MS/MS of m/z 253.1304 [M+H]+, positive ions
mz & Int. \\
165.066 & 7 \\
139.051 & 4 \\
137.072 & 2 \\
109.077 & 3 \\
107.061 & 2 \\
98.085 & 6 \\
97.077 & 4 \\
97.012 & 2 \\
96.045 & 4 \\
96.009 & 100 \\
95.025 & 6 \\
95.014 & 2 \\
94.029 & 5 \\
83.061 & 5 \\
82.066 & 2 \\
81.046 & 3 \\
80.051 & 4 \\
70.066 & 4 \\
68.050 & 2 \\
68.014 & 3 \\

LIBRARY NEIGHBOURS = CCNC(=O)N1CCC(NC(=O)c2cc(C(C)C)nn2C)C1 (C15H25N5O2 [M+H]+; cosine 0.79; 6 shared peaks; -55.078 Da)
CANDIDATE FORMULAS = C11H16N4O3 (+3.5 ppm), C11H24O2S2 (+5.4 ppm), C9H13FN8 (-6.3 ppm), C6H17ClN8O (+6.9 ppm), C10H20O7 (+8.8 ppm); 11 CHNOPSFCl formulas within 10 ppm
FORMULA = C11H16N4O3
SMILES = C1CN(C(=O)c2ccon2)CCN1CC(=O)NC
INSTRUMENT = Bruker timsTOF Pro 2
COLLISION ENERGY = 60 eV
CCS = 159.4
